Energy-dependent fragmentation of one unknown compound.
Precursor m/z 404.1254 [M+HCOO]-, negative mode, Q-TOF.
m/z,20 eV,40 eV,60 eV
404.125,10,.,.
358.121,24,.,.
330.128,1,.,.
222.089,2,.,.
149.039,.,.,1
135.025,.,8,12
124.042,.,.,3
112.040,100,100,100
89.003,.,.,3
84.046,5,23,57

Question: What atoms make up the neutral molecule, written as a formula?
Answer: C18H18FN3O4
Question: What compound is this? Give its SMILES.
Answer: C1C(N2CC(C(=O)NC)CC2=O)CN1C(=O)c1cc2cccc(F)c2o1
